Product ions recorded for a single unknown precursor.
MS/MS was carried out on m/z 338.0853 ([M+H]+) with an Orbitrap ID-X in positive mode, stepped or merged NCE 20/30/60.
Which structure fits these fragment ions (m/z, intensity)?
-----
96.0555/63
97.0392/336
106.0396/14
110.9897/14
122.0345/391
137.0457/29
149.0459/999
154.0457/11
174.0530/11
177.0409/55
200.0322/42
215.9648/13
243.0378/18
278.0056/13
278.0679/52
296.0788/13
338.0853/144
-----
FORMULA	C14H10F3N5O2
SMILES	O=C(Cn1nc2ncccn2c1=O)Nc1ccccc1C(F)(F)F
